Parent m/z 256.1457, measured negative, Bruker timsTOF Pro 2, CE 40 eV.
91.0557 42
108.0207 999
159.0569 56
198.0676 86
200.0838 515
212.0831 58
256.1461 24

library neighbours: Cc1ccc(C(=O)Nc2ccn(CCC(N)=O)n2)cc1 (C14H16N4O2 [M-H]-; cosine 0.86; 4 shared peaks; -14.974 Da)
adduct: [M-H]-
candidate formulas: C7H21ClFN7 (-0.5 ppm), C15H19N3O (+0.6 ppm), C14H24ClNO (-6.5 ppm); 8 CHNOPSFCl formulas within 10 ppm
formula: C15H19N3O
smiles: O=C(Nc1ccnn1C(C)CC)c1cccc(C)c1
name: N-[1-(butan-2-yl)-1H-pyrazol-5-yl]-3-methylbenzamide
